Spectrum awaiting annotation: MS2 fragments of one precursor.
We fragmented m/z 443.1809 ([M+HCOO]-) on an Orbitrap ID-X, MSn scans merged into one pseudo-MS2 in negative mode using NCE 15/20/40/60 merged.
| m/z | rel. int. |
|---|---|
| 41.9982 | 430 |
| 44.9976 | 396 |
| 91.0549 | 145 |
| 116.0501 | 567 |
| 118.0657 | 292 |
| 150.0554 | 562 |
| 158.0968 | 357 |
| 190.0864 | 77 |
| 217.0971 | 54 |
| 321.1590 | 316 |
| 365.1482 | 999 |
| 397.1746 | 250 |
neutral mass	398.1842
precursor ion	C23H27N2O7-
fragments	158.0968 C11H12N-, 150.0554 C8H8NO2-, 116.0501 C8H6N-, 44.9976 CHO2-, 41.9982 CNO-
diagnostic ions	41.9982 = cyanate
formula	C22H26N2O5
rdbe	11
groups	ester; amide; methoxy; benzene ring
smiles	COC(=O)C(Cc1ccccc1)NC(=O)CCCNC(=O)c1cccc(OC)c1
